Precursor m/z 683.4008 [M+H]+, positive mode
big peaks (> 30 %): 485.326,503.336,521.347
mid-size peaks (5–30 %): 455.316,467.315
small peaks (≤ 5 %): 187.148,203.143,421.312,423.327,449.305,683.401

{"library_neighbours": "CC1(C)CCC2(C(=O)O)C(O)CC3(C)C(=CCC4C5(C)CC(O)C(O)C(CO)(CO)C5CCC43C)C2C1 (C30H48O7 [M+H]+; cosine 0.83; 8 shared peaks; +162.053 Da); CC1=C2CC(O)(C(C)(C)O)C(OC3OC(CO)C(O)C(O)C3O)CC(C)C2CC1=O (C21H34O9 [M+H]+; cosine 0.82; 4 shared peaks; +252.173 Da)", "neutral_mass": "682.3928", "formula": "C36H58O12", "precursor_ion": "C36H59O12+", "smiles": "OCC1OC(OC2C(O)CC3(C)C(CCC4(C)C3CC=C3C5CC(C)(C)CCC5(C(=O)O)C(O)CC34C)C2(CO)CO)C(O)C(O)C1O", "name": "3-O-beta-D-Glucopyranosylplatycodigenin", "instrument": "Orbitrap ID-X", "collision_energy": "15% (normalized)"}
